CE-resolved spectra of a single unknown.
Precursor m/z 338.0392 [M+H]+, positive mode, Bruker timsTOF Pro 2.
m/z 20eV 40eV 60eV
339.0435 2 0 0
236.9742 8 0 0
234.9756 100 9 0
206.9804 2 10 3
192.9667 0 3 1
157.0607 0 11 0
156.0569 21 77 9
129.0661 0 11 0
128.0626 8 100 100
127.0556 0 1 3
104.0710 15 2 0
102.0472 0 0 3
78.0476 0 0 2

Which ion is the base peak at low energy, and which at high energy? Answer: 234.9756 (C11H8BrO+) and 128.0626 (C10H8+), respectively.
Provide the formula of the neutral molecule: C15H16BrNO3
Molecular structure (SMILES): C12c3cc(Br)ccc3CC1C2C(=O)N(C)C(C)C(=O)O
